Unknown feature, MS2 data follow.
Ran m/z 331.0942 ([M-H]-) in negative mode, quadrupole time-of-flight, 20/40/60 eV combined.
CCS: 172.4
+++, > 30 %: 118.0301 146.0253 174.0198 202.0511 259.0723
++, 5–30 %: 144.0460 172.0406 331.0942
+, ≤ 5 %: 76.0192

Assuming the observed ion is [M-H]-, M is 331.0942 + 1.0073 = 332.1015 Da.
80 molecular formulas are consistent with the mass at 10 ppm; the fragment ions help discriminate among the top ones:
C9H22ClFN6S2 -1.6 ppm, 97%
C16H16N2O6 +1.9 ppm, 100%
C9H14ClFN10O -3.0 ppm, 100%
C11H17ClN6O4 +4.5 ppm, 98%
C10H17N6O5P +5.0 ppm, 100%
Tied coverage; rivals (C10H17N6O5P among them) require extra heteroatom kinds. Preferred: C16H16N2O6, +1.9 ppm, RDBE 10.
Interpreting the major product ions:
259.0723 C13H11N2O4-, loss of C3H4O2
202.0511 C11H8NO3-, loss of C5H7NO3
174.0198 C9H4NO3-, loss of C7H11NO3
172.0406 C10H6NO2-, loss of C6H9NO4
146.0253 C8H4NO2-, loss of C8H11NO4
144.0460 C9H6NO-, loss of C7H9NO5
Annotation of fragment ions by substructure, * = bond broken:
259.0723 *N(C)C(=O)c1ncoc1-c1ccc2c(c1)OCCO2
202.0511 *c1ncoc1-c1ccc2c(c1)OCCO2
So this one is 3-{1-[5-(2,3-dihydro-1,4-benzodioxin-6-yl)-1,3-oxazol-4-yl]-N-methylformamido}propanoic acid, C16H16N2O6, with SMILES CN(CCC(=O)O)C(=O)c1ncoc1-c1ccc2c(c1)OCCO2.
